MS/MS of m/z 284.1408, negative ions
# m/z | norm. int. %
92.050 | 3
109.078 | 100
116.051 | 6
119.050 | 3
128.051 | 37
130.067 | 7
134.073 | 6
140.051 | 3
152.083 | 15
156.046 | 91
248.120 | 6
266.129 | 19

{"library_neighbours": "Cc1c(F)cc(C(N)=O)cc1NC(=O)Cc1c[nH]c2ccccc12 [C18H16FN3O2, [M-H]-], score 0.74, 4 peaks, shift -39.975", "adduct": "[M-H]-", "candidate_formulas": "C16H19N3O2 (+1.2 ppm), C13H20FN3O3 (-2.8 ppm), C8H23N5O4S (+3.5 ppm), C9H24N3O5P (+9.5 ppm); 22 CHNOPSFCl formulas within 10 ppm", "formula": "C16H19N3O2", "fragments": "266.129 C16H16N3O-; 156.046 C10H6NO-; 152.083 C7H10N3O-; 128.051 C9H6N-; 109.078 C6H9N2-", "groups": "amide; alcohol; benzene ring; pyrazole", "smiles": "CC(C)c1cc(C(=O)NC2c3ccccc3CC2O)n[nH]1", "instrument": "Bruker timsTOF Pro 2", "collision_energy": "40 eV", "ccs": "175.4"}
